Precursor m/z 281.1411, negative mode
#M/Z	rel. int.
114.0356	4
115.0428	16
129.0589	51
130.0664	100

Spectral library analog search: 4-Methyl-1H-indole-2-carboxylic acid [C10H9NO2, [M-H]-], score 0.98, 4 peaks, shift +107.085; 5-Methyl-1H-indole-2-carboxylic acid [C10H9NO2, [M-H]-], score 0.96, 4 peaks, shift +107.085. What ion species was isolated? [M-H]-. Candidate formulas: C16H18N4O (+1.1 ppm), C12H23FO6 (+1.8 ppm), C13H24F2O2S (+6.6 ppm), C10H23ClN4O3 (+8.9 ppm), C9H23N4O4P (+9.5 ppm); 19 CHNOPSFCl formulas within 10 ppm. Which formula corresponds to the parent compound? C16H18N4O. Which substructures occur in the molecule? amide; benzene ring; indole; pyrazole. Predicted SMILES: Cc1ccc2[nH]c(C(=O)Nc3c(C)nn(C)c3C)cc2c1. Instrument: Bruker timsTOF Pro 2. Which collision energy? 60 eV. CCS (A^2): 176.7.
